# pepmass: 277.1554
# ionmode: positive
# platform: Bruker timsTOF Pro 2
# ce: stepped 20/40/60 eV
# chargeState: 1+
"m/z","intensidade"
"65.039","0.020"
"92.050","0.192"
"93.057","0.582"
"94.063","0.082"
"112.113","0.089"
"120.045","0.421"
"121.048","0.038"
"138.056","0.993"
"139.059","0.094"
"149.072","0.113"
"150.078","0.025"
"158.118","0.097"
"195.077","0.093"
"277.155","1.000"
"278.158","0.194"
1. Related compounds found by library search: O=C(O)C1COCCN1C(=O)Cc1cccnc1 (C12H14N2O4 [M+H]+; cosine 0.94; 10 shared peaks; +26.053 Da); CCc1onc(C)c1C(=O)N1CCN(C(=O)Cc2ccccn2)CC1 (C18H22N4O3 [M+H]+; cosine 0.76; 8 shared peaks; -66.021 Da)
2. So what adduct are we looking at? [M+H]+
3. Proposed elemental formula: C15H20N2O3
4. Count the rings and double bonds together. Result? 7
5. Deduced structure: C(=O)(O)CN(C(=O)Cc1cccnc1)C1CCCCC1
